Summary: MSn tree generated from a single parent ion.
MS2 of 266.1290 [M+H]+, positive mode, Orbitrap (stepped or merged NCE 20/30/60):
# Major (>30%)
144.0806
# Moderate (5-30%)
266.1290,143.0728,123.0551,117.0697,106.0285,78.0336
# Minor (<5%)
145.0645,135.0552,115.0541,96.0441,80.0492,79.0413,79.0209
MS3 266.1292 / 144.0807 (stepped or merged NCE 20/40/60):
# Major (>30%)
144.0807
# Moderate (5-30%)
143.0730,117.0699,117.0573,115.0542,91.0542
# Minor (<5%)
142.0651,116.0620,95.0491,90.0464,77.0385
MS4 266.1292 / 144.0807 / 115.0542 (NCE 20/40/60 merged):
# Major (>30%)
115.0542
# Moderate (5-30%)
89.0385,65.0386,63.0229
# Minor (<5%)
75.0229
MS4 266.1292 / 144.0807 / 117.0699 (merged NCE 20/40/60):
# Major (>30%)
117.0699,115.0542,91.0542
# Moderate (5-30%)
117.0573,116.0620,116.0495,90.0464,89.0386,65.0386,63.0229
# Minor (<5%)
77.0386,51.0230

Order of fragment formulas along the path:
C16H16N3O+, minus C6H6N2O gives C10H10N+, minus CH3N gives C9H7+
C16H16N3O+, minus C6H6N2O gives C10H10N+, minus CHN gives C9H9+
Q: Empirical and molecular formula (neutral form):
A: C16H15N3O
Q: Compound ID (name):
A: Nicotredole
Q: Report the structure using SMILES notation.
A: O=C(NCCc1c[nH]c2ccccc12)c1cccnc1
